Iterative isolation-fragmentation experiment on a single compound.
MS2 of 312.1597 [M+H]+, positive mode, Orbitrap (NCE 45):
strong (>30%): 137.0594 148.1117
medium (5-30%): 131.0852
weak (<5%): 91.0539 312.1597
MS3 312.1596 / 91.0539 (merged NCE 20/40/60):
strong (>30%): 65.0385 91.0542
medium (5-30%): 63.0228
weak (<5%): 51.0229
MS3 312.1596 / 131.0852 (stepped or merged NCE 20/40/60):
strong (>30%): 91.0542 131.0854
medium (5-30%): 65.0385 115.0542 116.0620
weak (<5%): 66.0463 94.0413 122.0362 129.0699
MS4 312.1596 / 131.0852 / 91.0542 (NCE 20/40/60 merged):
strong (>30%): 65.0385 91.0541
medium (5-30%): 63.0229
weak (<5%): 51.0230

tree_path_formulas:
C19H22NO3+, minus C12H15NO3 gives C7H7+
C19H22NO3+, minus C9H11NO3 gives C10H11+, minus C3H4 gives C7H7+
Formula	C19H21NO3
Name	2-(4-hydroxy-3-methoxyphenyl)-1-(3-phenylpyrrolidin-1-yl)ethanone
Smiles	COc1cc(CC(=O)N2CCC(c3ccccc3)C2)ccc1O
